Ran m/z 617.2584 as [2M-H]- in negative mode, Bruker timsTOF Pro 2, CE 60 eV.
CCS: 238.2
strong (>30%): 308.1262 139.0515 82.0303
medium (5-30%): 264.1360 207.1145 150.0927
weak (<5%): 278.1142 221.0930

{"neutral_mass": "309.1325", "formula": "C14H19N3O5", "groups": "carboxylic acid; amide; pyrrolidine; pyrimidine", "smiles": "CCC1(C(=O)O)CCN(C(=O)c2cn(C)c(=O)n(C)c2=O)C1", "name": "1-(1,3-dimethyl-2,4-dioxo-1,2,3,4-tetrahydropyrimidine-5-carbonyl)-3-ethylpyrrolidine-3-carboxylic acid"}
